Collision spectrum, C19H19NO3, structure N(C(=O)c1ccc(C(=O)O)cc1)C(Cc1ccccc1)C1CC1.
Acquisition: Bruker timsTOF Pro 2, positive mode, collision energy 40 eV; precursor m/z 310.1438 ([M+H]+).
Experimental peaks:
{"mz_array": [65.0384, 79.0542, 91.0542, 93.0332, 103.0539, 105.0333, 105.0699, 115.0546, 116.0616, 117.0701, 121.0286, 123.0443, 128.0621, 129.0695, 130.0778, 143.0863, 145.1014, 149.0237, 166.0502], "intensity_array": [5.1, 3.5, 49.3, 2.7, 3.7, 2.3, 14.2, 7.4, 3.8, 38.9, 31.7, 3.5, 3.3, 3.9, 14.7, 7.6, 31.5, 100.0, 7.3], "assignment": ["C5H5+", "C6H7+", "C7H7+", "C6H5O+", "C8H7+", "C7H5O+", "C8H9+", "C9H7+", "C9H8+", "C9H9+", "C7H5O2+", "C7H7O2+", "C10H8+", "C10H9+", "C10H10+", "C11H11+", "C11H13+", "C8H5O3+", "C8H8NO3+"]}
CCS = 175.6
